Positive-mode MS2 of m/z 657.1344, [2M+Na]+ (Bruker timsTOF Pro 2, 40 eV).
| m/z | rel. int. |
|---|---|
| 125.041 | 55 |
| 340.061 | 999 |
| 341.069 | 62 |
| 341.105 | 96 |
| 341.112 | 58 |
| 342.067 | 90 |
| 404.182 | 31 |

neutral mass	317.0722
formula	C16H15NO4S
fragments	340.061 C16H15NNaO4S+; 125.041 C7H9S+
name	rac-2-methoxy-4-[(1R,2R)-2-(thiophen-3-yl)cyclopropaneamido]benzoic acid
smiles	COc1cc(NC(=O)C2CC2c2ccsc2)ccc1C(=O)O
